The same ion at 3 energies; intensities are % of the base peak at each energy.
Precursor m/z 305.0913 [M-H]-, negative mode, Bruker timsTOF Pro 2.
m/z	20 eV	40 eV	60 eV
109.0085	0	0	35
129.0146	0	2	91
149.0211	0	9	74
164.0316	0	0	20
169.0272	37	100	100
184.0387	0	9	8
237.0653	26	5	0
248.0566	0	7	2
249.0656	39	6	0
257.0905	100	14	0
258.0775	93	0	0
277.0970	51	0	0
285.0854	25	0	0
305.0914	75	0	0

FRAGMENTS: 285.0854 C16H11F2N2O-; 277.0970 C15H12F3N2-; 249.0656 C13H8F3N2-; 169.0272 C9H4F3-; 149.0211 C9H3F2-; 129.0146 C9H2F-; 109.0085 C9H-
FORMULA: C16H13F3N2O
SMILES: N#CC1(CC(=O)NCC#Cc2ccc(C(F)(F)F)cc2)CC1
